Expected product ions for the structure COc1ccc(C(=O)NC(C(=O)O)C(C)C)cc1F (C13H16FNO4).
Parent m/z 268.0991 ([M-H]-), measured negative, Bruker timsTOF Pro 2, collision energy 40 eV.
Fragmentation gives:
75.024 79
105.035 190
110.018 999
125.041 383
138.012 35
139.021 49
166.031 174
194.063 62
Ion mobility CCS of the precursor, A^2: 166.0
